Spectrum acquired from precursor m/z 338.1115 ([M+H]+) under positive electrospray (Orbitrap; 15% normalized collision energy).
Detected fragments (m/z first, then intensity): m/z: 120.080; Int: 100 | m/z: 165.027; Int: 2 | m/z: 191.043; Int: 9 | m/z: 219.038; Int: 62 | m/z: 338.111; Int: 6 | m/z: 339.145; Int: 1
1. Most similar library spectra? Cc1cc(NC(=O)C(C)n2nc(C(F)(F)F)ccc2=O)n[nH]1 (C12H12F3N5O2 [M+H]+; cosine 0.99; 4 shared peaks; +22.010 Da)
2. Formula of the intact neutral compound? C16H14F3N3O2
3. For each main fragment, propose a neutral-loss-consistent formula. 219.038 C8H6F3N2O2+, 191.043 C7H6F3N2O+, 120.080 C8H10N+
4. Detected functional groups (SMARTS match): amide, benzene ring, trifluoromethyl
5. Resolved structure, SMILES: CC(C(=O)N1Cc2ccccc2C1)n1nc(C(F)(F)F)ccc1=O
